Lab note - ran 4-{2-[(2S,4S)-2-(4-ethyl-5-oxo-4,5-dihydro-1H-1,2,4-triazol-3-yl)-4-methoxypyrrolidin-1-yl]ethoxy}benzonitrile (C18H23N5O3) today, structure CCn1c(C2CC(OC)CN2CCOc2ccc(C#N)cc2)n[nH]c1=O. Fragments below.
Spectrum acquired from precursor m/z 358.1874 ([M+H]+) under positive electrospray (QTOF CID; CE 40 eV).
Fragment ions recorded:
{94.066 (23) 96.082 (3) 213.103 (100) 245.130 (48)}
Ion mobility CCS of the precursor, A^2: 191.5
